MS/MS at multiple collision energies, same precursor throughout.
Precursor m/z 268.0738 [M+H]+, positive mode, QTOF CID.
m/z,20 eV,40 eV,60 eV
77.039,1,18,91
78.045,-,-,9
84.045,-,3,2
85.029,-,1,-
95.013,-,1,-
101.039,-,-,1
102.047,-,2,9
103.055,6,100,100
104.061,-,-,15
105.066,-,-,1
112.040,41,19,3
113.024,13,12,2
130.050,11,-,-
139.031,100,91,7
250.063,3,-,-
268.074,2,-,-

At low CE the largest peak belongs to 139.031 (C8H8Cl+); by high CE, 103.055 (C8H7+) is largest.
Which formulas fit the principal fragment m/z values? 139.031 C8H8Cl+; 130.050 C5H8NO3+; 113.024 C5H5O3+; 112.040 C5H6NO2+; 103.055 C8H7+; 77.039 C6H5+. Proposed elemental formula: C13H14ClNO3. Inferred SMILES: CC(NC(=O)C1CC1C(=O)O)c1ccccc1Cl.
